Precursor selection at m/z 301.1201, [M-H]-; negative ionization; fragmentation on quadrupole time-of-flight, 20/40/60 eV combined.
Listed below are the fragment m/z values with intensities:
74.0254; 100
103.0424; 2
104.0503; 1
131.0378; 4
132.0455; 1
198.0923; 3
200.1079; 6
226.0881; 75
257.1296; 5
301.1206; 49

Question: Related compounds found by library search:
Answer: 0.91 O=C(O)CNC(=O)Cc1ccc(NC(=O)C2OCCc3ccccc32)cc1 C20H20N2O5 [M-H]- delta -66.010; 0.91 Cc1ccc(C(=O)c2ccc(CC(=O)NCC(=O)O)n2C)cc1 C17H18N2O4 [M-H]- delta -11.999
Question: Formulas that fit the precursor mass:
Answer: C16H24ClFS (+0.8 ppm), C9H15F5N6 (-1.5 ppm), C16H18N2O4 (+2.4 ppm), C13H22ClF3O2 (+4.4 ppm), C12H22F3O3P (+5.0 ppm); 40 CHNOPSFCl formulas within 10 ppm
Question: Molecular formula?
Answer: C16H18N2O4
Question: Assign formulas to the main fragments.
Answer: 226.0881 C14H12NO2-, 200.1079 C13H14NO-, 74.0254 C2H4NO2-
Question: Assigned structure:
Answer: O=C(O)CNC(=O)Cc1ccc(NC(=O)C2CC=CC2)cc1
Question: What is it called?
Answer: 2-{2-[4-(cyclopent-3-ene-1-amido)phenyl]acetamido}acetic acid
